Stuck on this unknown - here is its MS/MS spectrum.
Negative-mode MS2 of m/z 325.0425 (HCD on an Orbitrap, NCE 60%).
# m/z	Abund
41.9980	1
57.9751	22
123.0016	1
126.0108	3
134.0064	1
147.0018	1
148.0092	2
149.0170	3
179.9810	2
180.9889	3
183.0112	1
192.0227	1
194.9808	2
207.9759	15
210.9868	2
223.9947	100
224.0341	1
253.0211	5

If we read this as [M-H]-, the neutral should be 325.0425 + 1.0073 = 326.0498 Da.
Within 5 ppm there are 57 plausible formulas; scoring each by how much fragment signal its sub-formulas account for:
C9H12F2N4O5S +0.4 ppm, 85%
C6H17Cl2FN6O2S +0.9 ppm, 94%
C11H16ClFN2O4S -1.7 ppm, 98%
C8H10F3N6O3P -1.9 ppm, 86%
C12H14N4O3S2 -2.9 ppm, 99%
Most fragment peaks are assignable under C12H14N4O3S2, so it is kept (-2.9 ppm, RDBE 8).
Here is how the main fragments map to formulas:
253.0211 C9H9N4OS2-, loss of C3H4O2
223.9947 C8H6N3OS2-, loss of C4H7NO2
207.9759 C8H4N2OS2-, loss of C4H9N2O2
Which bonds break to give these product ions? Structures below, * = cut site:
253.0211 *N1CCc2c(sc3[nH]c(=S)n(N)c(=O)c23)C1
So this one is ethyl 3-amino-4-oxo-2-thioxo-1,3,4,5,6,8-hexahydropyrido[4',3':4,5]thieno[2,3-d]pyrimidine-7(2H)-carboxylate, C12H14N4O3S2, with SMILES CCOC(=O)N1CCc2c(sc3[nH]c(=S)n(N)c(=O)c23)C1.
